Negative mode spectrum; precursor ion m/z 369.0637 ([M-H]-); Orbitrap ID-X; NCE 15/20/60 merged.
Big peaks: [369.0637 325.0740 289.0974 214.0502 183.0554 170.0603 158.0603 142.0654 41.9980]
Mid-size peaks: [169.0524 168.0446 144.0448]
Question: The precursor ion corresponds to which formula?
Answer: C19H14ClN2O4-
Question: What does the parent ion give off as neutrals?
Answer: CO2 (carbon dioxide) to 325.0740
Question: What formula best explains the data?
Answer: C19H15ClN2O4
Question: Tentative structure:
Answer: O=C(NC(Cc1cc(=O)[nH]c2ccccc12)C(=O)O)c1ccccc1Cl
